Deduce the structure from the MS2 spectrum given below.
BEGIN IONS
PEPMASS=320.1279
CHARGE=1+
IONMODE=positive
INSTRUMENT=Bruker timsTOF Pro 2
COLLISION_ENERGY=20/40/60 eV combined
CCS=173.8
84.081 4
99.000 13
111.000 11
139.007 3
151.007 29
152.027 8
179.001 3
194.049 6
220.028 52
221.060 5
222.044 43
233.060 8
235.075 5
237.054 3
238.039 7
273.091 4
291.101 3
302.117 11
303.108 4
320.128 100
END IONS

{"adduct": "[M+H]+", "formula": "C15H18ClN5O", "smiles": "Cc1nc(C(=O)N2CCC(CN)C2)nn1-c1ccccc1Cl", "name": "1-{1-[1-(2-chlorophenyl)-5-methyl-1H-1,2,4-triazole-3-carbonyl]pyrrolidin-3-yl}methanamine"}
